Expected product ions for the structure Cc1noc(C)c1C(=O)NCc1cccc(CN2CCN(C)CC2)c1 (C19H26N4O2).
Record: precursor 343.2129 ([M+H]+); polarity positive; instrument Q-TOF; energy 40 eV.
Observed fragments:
82.029,13
91.055,5
99.092,11
105.070,10
124.040,61
131.086,5
146.061,20
157.089,4
158.097,4
200.108,100
214.087,3
243.114,10
Collision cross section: 174.6
